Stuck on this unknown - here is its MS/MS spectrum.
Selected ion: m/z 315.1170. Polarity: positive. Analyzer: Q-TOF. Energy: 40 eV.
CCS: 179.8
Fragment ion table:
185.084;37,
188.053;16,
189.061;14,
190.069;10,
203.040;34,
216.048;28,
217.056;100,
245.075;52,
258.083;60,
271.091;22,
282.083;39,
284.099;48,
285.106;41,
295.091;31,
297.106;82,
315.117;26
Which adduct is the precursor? [M+H]+. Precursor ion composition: C17H19N2O2S+. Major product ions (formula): 297.106 C17H17N2OS+, 285.106 C16H17N2OS+, 284.099 C16H16N2OS+, 282.083 C16H14N2OS+, 258.083 C14H14N2OS+, 245.075 C13H13N2OS+, 217.056 C12H11NOS+, 203.040 C11H9NOS+. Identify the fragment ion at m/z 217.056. C12H11NOS+. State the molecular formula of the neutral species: C17H18N2O2S. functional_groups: lactam, benzene ring, thiazole. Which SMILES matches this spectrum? Cc1sc(C2CCCO2)nc1-c1ccc2c(c1)CC(=O)N2C. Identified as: 1-methyl-5-[5-methyl-2-(oxolan-2-yl)-1,3-thiazol-4-yl]-2,3-dihydro-1H-indol-2-one.
